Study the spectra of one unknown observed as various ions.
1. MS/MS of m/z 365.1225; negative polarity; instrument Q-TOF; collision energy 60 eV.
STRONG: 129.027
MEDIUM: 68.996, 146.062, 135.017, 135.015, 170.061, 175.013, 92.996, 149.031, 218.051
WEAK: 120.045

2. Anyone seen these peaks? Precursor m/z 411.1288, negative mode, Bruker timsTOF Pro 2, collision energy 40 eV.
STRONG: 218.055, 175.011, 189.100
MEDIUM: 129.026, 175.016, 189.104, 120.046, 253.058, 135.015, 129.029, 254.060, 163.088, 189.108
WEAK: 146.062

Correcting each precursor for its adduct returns 366.1298 from 365.1225 as [M-H]-, 366.1306 from 411.1288 as [M+HCOO]-.
Anyone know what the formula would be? C17H17F3N4O2
Major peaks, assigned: from the [M+HCOO]- precursor, 218.055 C8H7F3N3O-; 163.088 C9H11N2O-; 129.026 C5H3F2N2-; 120.046 C7H6NO-
Molecular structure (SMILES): O=C(Cn1ccc(C(F)(F)F)n1)N1CCN(C(=O)c2ccccc2)CC1
Name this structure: 1-(4-benzoylpiperazin-1-yl)-2-[3-(trifluoromethyl)-1H-pyrazol-1-yl]ethan-1-one
